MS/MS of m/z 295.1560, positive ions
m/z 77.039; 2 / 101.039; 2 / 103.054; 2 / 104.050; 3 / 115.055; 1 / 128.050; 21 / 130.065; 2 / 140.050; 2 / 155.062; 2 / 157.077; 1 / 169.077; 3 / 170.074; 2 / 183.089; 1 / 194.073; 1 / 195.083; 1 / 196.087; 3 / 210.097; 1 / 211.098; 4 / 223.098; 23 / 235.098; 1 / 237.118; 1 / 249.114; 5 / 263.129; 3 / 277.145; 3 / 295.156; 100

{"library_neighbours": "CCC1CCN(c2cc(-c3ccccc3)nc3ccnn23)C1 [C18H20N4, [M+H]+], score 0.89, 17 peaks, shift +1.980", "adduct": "[M+H]+", "formula": "C17H18N4O", "neutral_losses": "H2O (water) to 277.145", "smiles": "OCC1CCN(c2cc(-c3ccccc3)nc3ccnn23)C1", "name": "(1-{5-phenylpyrazolo[1,5-a]pyrimidin-7-yl}pyrrolidin-3-yl)methanol", "instrument": "Bruker timsTOF Pro 2", "collision_energy": "20/40/60 eV combined", "ccs": "171.4"}
